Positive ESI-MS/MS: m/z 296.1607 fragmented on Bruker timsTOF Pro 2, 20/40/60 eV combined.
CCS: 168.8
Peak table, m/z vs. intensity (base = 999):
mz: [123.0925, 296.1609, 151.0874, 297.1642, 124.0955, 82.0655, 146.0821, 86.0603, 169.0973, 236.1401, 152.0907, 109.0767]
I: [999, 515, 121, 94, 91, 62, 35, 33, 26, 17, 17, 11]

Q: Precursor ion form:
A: [M+H]+
Q: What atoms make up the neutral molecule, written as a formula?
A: C14H21N3O4
Q: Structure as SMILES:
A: Cc1nn(C)c(C)c1CC(=O)N1CCOCC1CC(=O)O
